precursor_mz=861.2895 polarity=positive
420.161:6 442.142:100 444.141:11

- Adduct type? [2M+Na]+
- Give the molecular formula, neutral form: C20H25N3O5S
- Precursor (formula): C40H50N6NaO10S2+
- Instrument: Bruker timsTOF Pro 2
- Which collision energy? 20/40/60 eV combined
- CCS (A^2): 274.1
